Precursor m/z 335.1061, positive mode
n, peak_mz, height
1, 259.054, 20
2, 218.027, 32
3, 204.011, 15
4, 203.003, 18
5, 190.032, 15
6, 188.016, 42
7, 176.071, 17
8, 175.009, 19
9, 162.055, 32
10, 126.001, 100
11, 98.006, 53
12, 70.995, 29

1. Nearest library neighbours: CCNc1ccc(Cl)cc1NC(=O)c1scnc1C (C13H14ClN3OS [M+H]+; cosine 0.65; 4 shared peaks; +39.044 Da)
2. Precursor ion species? [M+H]+
3. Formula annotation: C16H18N2O4S
4. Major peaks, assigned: 259.054 C13H11N2O2S+, 176.071 C10H10NO2+, 162.055 C9H8NO2+, 126.001 C5H4NOS+, 98.006 C4H4NS+
5. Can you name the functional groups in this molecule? amide, methoxy, benzene ring, thiazole
6. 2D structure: COCc1ncsc1C(=O)N1CC(C)Oc2ccc(OC)cc21
7. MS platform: Orbitrap ID-X
8. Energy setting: NCE 60%
